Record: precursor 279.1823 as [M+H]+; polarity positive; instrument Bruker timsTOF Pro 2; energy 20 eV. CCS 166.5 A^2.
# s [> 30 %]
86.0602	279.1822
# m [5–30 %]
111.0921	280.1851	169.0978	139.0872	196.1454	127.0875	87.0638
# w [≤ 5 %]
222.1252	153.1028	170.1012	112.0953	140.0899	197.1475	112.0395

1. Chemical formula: C14H22N4O2
2. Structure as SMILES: Cc1nn(C)c(C)c1C1COCCN1C(=O)NC1CC1
